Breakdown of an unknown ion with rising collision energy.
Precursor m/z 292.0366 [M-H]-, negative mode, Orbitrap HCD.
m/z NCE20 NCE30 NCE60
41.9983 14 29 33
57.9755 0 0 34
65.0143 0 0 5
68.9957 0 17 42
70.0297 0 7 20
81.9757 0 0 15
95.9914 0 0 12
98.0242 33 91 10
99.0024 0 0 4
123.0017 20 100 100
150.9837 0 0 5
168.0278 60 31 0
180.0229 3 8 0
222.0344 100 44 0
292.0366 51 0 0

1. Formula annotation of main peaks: 222.0344 C9H8N3O2S-; 168.0278 C5H5F3NO2-; 98.0242 C4H4NO2-; 70.0297 C3H4NO-; 68.9957 CF3-; 41.9983 CNO-
2. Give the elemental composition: C10H10F3N3O2S
3. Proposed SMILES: CC(O)(CNC(=O)c1csc2cncn12)C(F)(F)F
4. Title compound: N-(3,3,3-trifluoro-2-hydroxy-2-methylpropyl)imidazo[4,3-b][1,3]thiazole-3-carboxamide
